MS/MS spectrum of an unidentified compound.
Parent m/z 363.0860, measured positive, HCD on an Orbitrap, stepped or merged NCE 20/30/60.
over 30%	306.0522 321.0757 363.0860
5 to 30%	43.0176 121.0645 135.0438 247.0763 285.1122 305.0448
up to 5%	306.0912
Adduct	[M+H-2H2O]+
Formula	C21H18O8
Smiles	COc1cccc2c1C(=O)c1c(O)c3c(c(O)c1C2=O)CC(O)(C(C)=O)CC3O
Name	Daunomycinone
Main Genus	Streptomyces
